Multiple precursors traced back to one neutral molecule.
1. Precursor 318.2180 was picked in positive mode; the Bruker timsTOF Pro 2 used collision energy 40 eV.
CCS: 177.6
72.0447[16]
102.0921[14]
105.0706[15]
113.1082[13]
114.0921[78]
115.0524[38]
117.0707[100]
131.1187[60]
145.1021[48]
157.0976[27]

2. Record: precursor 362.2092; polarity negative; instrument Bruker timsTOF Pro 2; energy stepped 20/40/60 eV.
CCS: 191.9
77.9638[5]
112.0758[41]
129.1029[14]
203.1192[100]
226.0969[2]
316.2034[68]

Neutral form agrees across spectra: 317.2107 from 318.2180 as [M+H]+; 317.2110 from 362.2092 as [M+HCOO]-.
formula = C18H27N3O2
fragments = from the [M+HCOO]- precursor, 316.2034 C18H26N3O2-; 203.1192 C12H15N2O-; 129.1029 C6H13N2O-; 112.0758 C6H10NO-
smiles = Cc1ccccc1C1(CNC(=O)NCCC(=O)NC(C)C)CC1
